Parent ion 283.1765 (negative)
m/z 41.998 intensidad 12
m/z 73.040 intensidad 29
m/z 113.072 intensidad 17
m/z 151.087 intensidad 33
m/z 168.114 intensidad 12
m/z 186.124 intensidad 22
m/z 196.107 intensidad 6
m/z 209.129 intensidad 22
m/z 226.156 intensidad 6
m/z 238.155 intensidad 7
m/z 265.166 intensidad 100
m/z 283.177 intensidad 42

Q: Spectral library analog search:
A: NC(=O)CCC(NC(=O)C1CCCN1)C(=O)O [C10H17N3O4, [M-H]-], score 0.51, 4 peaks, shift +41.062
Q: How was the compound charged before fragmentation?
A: [M-H]-
Q: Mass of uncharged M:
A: 284.1848
Q: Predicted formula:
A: C13H24N4O3
Q: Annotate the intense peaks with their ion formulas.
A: 265.166 C13H21N4O2-, 209.129 C11H17N2O2-, 186.124 C8H16N3O2-, 168.114 C8H14N3O-, 151.087 C8H11N2O-, 113.072 C5H9N2O-, 73.040 C2H5N2O-, 41.998 CNO-
Q: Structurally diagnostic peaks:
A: 41.998 = cyanate
Q: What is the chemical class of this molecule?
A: Amino acids, peptides, and analogues
Q: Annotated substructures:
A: amide, secondary amine, pyrrolidine
Q: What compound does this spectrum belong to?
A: Melanostatin
Q: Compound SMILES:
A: CC(C)CC(NC(=O)C1CCCN1)C(=O)NCC(N)=O
Q: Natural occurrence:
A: Streptomyces clavifer
Q: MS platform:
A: Orbitrap ID-X
Q: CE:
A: NCE 30%
